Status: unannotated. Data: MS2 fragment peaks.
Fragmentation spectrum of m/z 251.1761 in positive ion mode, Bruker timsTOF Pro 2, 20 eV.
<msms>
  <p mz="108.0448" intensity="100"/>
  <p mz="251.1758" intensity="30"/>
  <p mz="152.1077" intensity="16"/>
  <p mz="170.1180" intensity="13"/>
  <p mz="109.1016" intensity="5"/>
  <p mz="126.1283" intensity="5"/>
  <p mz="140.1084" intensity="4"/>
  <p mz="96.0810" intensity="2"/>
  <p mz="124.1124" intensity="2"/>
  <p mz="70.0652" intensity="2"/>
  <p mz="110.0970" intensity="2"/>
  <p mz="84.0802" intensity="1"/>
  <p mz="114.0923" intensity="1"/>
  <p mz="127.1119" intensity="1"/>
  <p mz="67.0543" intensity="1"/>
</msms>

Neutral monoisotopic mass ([M+H]+): 251.1761 - 1.0073 = 250.1688 Da
There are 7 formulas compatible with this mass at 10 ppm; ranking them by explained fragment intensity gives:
C14H22N2O2 +2.8 ppm, 96%
C9H23ClN6 +6.2 ppm, 68%
C7H19FN8O +8.9 ppm, 16%
C7H22N8S 0.0 ppm, 12%
C11H23FN2O3 -1.8 ppm, 6%
Fragment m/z 152.1077 (C9H14NO+) is derivable from C14H22N2O2 only; C9H23ClN6 lacks the atoms for it.
The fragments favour C14H22N2O2 (+2.8 ppm; RDBE 5).
Assign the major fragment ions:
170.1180 C9H16NO2+, loss of C5H7N
152.1077 C9H14NO+, loss of C5H9NO
140.1084 C8H14NO+, loss of C6H9NO
126.1283 C8H16N+, loss of C6H7NO2
109.1016 C8H13+, loss of C6H10N2O2
108.0448 C6H6NO+, loss of C8H17NO
Cleavage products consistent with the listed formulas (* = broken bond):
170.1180 *C(=O)N1CCCC(CCO)CC1
152.1077 *CCC1CCCN(C(*)=O)CC1
140.1084 *N1CCCC(CCO)CC1
126.1283 *CCC1CCCN(*)CC1
Name: 2-[1-(1-methyl-1H-pyrrole-2-carbonyl)azepan-4-yl]ethan-1-ol; Formula: C14H22N2O2; SMILES: Cn1cccc1C(=O)N1CCCC(CCO)CC1
